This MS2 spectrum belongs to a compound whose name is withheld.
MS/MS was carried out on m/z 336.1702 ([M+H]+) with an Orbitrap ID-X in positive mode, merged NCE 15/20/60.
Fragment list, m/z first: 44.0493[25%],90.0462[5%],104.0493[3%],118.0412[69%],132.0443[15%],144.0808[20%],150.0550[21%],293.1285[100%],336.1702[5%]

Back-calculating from [M+H]+, 336.1702 - 1.0073 yields a neutral mass of 335.1629 Da.
18 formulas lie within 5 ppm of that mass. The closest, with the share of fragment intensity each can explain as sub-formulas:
C10H19F2N9O2 -0.2 ppm, 86%
C20H21N3O2 -1.4 ppm, 100%
C11H23FN7O2P -1.7 ppm, 86%
C12H23ClFN7O -2.2 ppm, 85%
C17H22FN3O3 -4.8 ppm, 100%
Rather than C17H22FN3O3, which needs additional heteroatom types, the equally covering C20H21N3O2 is selected (-1.4 ppm, RDBE 12).
Can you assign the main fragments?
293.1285 C18H17N2O2+, loss of C2H5N
150.0550 C8H8NO2+, loss of C12H14N2
144.0808 C10H10N+, loss of C10H12N2O2
118.0412 C8H6O+, loss of C12H16N3O
44.0493 C2H6N+, loss of C18H16N2O2
Final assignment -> Tubastatin A, C20H21N3O2, c12c(c3ccccc3n1Cc1ccc(C(=O)NO)cc1)CN(C)CC2
